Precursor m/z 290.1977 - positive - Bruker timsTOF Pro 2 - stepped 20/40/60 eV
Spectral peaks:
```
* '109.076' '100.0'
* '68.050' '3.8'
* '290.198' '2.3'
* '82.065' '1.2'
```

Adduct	[M+H]+
Neutral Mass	289.1903
Formula	C15H23N5O
Precursor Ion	C15H24N5O+
Smiles	Cc1nnc(C2CCCN(Cc3cn(C)nc3C)C2C)o1
